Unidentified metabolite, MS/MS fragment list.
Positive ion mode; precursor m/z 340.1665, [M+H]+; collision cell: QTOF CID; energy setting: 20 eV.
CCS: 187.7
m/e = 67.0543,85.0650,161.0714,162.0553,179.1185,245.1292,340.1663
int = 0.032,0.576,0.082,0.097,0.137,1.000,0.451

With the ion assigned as [M+H]+, the free molecule has mass 340.1665 - 1.0073 = 339.1592.
45 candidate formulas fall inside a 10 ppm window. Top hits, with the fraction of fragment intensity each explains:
C16H22FN3O4 -0.6 ppm, 100%
C19H21N3O3 +2.7 ppm, 100%
C13H22N7O2P +5.8 ppm, 100%
Parsimony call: C19H21N3O3 (+2.7 ppm, RDBE 11) beats C16H22FN3O4, which covers the fragments equally but needs more heteroatom kinds.
Assign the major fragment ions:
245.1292 C14H17N2O2+, loss of C5H5NO
179.1185 C10H15N2O+, loss of C9H7NO2
162.0553 C9H8NO2+, loss of C10H14N2O
161.0714 C9H9N2O+, loss of C10H13NO2
85.0650 C5H9O+, loss of C14H13N3O2
Substructures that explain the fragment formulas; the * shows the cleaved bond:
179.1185 *N(CC1CCCO1)c1ccncc1
162.0553 *C(=O)c1ccc(NC(C)=O)cc1
85.0650 *CC1CCCO1
Our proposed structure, CC(=O)Nc1ccc(C(=O)N(CC2CCCO2)c2ccncc2)cc1, matches the formula C19H21N3O3.
Note: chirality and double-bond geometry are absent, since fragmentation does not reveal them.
